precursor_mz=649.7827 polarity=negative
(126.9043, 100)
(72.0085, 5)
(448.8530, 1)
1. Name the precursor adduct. [M-H]-
2. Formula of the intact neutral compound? C15H12I3NO4
3. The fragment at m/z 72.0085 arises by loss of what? C13H9I3O2
4. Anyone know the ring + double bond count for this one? 9
5. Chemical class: Carboxylic acids and derivatives / Amino acids, peptides, and analogues
6. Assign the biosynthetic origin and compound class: Amino acids and Peptides; Small peptides
7. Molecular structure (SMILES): NC(Cc1cc(I)c(Oc2ccc(O)c(I)c2)c(I)c1)C(=O)O
8. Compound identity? liothyronine
9. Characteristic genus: Homo
10. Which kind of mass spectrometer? Orbitrap ID-X
11. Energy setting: 30% (normalized)
